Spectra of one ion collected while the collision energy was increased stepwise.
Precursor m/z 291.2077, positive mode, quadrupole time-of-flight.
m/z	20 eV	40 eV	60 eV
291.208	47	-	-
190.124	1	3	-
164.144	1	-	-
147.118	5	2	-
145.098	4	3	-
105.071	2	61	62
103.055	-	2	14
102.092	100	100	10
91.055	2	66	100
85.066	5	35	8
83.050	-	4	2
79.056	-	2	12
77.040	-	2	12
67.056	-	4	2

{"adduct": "[M+H]+", "fragments": "105.071 C8H9+; 103.055 C8H7+; 102.092 C5H12NO+; 85.066 C5H9O+; 79.056 C6H7+; 77.040 C6H5+", "formula": "C17H26N2O2", "name": "1-(3-methyl-3-phenylbutan-2-yl)-3-[(oxolan-3-yl)methyl]urea", "smiles": "CC(NC(=O)NCC1CCOC1)C(C)(C)c1ccccc1"}
